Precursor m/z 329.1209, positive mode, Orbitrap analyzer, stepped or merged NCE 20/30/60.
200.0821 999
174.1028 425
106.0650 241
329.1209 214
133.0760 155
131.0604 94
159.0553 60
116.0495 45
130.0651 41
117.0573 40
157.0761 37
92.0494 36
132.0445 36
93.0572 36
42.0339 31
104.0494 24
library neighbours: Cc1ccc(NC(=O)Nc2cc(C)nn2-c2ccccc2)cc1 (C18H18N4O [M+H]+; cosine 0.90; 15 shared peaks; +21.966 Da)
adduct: [M+H]+
neutral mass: 328.1136
candidate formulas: C17H14F2N4O (+0.2 ppm), C9H16ClF3N8 (-0.7 ppm), C12H26ClN2O2PS (-1.5 ppm), C10H11F3N10 (+4.9 ppm); 32 CHNOPSFCl formulas within 5 ppm
formula: C17H14F2N4O
fragments: 200.0821 C11H10N3O+, 174.1028 C10H12N3+, 157.0761 C10H9N2+, 92.0494 C6H6N+
smiles: Cc1cc(NC(=O)Nc2ccc(F)c(F)c2)n(-c2ccccc2)n1
